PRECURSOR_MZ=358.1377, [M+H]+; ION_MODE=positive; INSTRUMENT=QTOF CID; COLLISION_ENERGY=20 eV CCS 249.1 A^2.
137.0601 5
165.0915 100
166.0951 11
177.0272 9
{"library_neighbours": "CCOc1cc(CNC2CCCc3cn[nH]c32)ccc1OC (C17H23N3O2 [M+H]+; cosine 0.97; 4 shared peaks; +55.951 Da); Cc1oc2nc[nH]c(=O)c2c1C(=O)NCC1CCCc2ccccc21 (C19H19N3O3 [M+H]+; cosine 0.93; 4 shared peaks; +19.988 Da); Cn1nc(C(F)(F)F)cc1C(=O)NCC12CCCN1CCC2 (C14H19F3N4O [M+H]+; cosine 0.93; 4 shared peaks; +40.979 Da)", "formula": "C16H18F3N3O3", "fragments": "177.0272 C6H4F3N2O+, 165.0915 C10H13O2+, 137.0601 C8H9O2+", "smiles": "CCOc1cc(CNC(=O)c2cnn(CC(F)(F)F)c2)ccc1OC"}
